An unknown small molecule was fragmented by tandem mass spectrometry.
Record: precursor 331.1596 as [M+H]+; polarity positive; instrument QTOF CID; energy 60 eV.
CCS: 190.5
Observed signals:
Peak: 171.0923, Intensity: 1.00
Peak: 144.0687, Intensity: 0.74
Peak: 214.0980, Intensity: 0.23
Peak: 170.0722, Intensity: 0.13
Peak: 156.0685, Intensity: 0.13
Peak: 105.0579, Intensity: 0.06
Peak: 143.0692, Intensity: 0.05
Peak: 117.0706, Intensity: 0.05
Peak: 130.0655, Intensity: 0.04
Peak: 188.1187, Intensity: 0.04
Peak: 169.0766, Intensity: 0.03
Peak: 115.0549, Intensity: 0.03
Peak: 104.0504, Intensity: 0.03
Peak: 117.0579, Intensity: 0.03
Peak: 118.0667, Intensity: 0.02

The [M+H]+ assignment implies a neutral mass of 331.1596 - 1.0073 = 330.1523 Da.
Of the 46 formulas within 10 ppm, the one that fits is C17H22N4OS (+2.7 ppm, RDBE 9).
Fragments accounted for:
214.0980 C12H12N3O+, loss of C5H11NS
188.1187 C11H14N3+, loss of C6H9NOS
171.0923 C11H11N2+, loss of C6H12N2OS
170.0722 C10H8N3+, loss of C7H15NOS
156.0685 C10H8N2+, loss of C7H15N2OS
144.0687 C9H8N2+, loss of C8H15N2OS
130.0655 C9H8N+, loss of C8H15N3OS
Pieces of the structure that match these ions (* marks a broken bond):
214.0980 *C(=O)NC(C)c1cccc(-n2ccnc2)c1
188.1187 *NC(C)c1cccc(-n2ccnc2)c1
171.0923 *C(C)c1cccc(-n2ccnc2)c1
170.0722 *NC(*)c1cccc(-n2ccnc2)c1
Assigned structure CC(NC(=O)NC1CCSCC1)c1cccc(-n2ccnc2)c1; molecular formula C17H22N4OS.
